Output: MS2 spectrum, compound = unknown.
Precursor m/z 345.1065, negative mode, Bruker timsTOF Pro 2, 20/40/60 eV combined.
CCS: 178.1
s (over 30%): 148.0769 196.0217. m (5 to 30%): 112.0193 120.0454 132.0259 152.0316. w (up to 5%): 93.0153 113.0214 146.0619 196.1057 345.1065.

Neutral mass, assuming [M-H]-: 345.1065 + 1.0073 = 346.1138 Da.
Mass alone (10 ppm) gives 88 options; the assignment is C18H16F2N2O3, error +2.5 ppm, RDBE 11.
Consistent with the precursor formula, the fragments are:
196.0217 C9H4F2NO2-, loss of C9H11NO
152.0316 C8H4F2N-, loss of C10H11NO3
148.0769 C9H10NO-, loss of C9H5F2NO2
132.0259 C8H3FN-, loss of C10H12FNO3
120.0454 C7H6NO-, loss of C11H9F2NO2
113.0214 C6H3F2-, loss of C12H12N2O3
112.0193 C8H2N-, loss of C10H13F2NO3
Structural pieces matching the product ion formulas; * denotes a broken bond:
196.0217 *C(=O)CNC(=O)c1cc(F)cc(F)c1
148.0769 *N1CCCc2cccc(O)c21
113.0214 *c1cc(F)cc(F)c1
Structure: O=C(NCC(=O)N1CCCc2cccc(O)c21)c1cc(F)cc(F)c1 (C18H16F2N2O3).
